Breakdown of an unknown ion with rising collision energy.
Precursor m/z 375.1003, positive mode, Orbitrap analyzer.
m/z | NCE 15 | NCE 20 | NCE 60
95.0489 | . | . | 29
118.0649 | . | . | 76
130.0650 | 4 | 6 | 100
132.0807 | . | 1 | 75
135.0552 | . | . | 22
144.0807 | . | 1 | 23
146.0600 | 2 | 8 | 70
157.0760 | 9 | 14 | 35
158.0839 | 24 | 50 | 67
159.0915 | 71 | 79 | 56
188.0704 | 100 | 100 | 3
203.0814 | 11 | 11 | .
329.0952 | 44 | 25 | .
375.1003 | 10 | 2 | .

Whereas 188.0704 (C11H10NO2+) is the most intense fragment under gentle conditions, 130.0650 (C9H8N+) prevails under harsh ones.
Adduct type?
[M+H]+
Which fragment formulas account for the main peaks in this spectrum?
329.0952 C17H17N2O3S+; 203.0814 C11H11N2O2+; 188.0704 C11H10NO2+; 159.0915 C10H11N2+; 158.0839 C10H10N2+; 157.0760 C10H9N2+; 144.0807 C10H10N+; 132.0807 C9H10N+
Top-ranked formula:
C18H18N2O5S
Predicted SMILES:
COc1ccc(S(=O)(=O)NC(Cc2c[nH]c3ccccc23)C(=O)O)cc1
Known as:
N-[(4-methoxyphenyl)sulfonyl]tryptophan
